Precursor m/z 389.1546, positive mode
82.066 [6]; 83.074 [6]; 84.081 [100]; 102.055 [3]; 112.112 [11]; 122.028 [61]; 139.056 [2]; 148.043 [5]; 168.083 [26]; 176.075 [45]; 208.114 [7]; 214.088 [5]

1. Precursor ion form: [M+H]+
2. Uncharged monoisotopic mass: 388.1468
3. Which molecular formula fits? C17H25FN2O5S
4. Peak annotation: 176.075 C7H14NO2S+; 168.083 C9H11FNO+; 122.028 C3H8NO2S+; 112.112 C7H14N+; 84.081 C5H10N+
5. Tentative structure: c1ccc(F)c(OCCN(CC(=O)O)C2CCN(S(=O)(=O)CC)CC2)c1
6. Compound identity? 2-{[1-(ethanesulfonyl)piperidin-4-yl][2-(2-fluorophenoxy)ethyl]amino}acetic acid
7. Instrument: Bruker timsTOF Pro 2
8. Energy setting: 40 eV
9. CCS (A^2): 188.8
